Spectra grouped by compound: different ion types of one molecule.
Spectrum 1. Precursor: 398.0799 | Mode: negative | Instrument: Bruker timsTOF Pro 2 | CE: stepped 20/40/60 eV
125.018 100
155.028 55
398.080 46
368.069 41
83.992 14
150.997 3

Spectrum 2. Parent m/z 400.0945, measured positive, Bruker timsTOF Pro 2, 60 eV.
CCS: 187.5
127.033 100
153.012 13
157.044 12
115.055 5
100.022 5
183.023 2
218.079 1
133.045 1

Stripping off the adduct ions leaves 399.0872 from 398.0799 as [M-H]-; 399.0872 from 400.0945 as [M+H]+.
Identify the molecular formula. C17H16F3N3O3S
Exercise: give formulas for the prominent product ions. from the [M+H]+ precursor, 157.044 C6H9N2OS+, 153.012 C6H5N2OS+, 115.055 C9H7+, 100.022 C4H6NS+
SMILES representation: O=C(Nc1nc2c(s1)COCC2)NC1(c2cccc(OC(F)(F)F)c2)CC1
Name: 1-{4H,6H,7H-pyrano[4,3-d][1,3]thiazol-2-yl}-3-{1-[3-(trifluoromethoxy)phenyl]cyclopropyl}urea
